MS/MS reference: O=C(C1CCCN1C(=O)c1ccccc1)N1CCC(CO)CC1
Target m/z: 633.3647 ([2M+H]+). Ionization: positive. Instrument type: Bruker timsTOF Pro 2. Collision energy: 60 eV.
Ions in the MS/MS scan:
[105.0344:100](C7H5O+) [174.0921:96](C11H12NO+) [202.0871:17](C12H12NO2+) [116.1076:2](C6H14NO+)
CCS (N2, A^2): 234.7
